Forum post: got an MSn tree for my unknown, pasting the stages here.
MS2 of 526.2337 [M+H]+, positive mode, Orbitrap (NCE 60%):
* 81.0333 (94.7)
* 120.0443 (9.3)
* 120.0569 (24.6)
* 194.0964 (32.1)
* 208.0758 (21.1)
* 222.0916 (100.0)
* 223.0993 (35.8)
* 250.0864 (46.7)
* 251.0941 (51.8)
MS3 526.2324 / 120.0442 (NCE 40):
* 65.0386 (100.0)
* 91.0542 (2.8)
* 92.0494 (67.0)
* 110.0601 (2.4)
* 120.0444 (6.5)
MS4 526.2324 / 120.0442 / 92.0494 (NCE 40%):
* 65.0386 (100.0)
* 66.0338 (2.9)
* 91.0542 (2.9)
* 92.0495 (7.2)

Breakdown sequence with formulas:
C31H32N3O5+, minus C24H26N2O4 gives C7H6NO+, minus CO gives C6H6N+
Which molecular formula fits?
C31H31N3O5
2D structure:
COc1ccc(C2Nc3ccccc3C(=O)N2Cc2ccco2)cc1COc1c(C)cc(NC(C)=O)cc1C
